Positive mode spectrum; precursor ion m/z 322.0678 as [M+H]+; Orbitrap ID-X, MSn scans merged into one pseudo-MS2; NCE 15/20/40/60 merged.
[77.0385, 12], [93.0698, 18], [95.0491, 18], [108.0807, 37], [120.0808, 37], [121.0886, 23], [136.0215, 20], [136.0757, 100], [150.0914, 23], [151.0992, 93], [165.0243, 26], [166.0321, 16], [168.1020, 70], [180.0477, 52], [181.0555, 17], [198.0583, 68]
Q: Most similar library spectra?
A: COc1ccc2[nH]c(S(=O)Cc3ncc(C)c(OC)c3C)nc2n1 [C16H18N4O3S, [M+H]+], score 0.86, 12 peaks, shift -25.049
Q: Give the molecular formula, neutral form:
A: C14H15N3O2S2
Q: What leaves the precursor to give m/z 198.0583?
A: C5H4N2S
Q: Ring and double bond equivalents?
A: 9
Q: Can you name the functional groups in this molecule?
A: methoxy, pyridine, thiophene, imidazole
Q: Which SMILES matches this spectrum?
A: c1(C)c(C[S+]([O-])c2nc3sccc3[nH]2)ncc(C)c1OC
